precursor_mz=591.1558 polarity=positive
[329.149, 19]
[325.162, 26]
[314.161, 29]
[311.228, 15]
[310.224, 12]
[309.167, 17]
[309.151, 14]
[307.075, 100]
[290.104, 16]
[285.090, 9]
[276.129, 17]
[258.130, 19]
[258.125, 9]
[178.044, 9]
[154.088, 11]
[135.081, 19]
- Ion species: [2M+Na]+
- Molecular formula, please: C12H16N2O4S
- Output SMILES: Cc1c(C(=O)N2CC(C)(O)C2)cccc1S(N)(=O)=O
- Instrument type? Bruker timsTOF Pro 2
- Energy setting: 40 eV
- CCS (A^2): 282.1
